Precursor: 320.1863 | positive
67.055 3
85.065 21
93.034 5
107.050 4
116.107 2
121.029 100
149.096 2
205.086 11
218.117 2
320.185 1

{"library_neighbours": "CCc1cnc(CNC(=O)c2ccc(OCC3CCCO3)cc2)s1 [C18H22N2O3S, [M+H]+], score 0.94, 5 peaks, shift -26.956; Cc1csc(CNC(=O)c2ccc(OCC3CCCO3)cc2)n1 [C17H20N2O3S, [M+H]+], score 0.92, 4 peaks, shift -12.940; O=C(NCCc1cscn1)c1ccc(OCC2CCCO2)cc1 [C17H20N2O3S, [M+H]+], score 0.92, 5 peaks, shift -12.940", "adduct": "[M+H]+", "formula": "C18H25NO4", "precursor_ion": "C18H26NO4+", "fragments": "205.086 C12H13O3+, 121.029 C7H5O2+, 85.065 C5H9O+", "name": "2,2-dimethyl-4-{4-[(oxolan-2-yl)methoxy]benzoyl}morpholine", "smiles": "CC1(C)CN(C(=O)c2ccc(OCC3CCCO3)cc2)CCO1", "instrument": "Bruker timsTOF Pro 2", "collision_energy": "40 eV", "ccs": "181.8"}
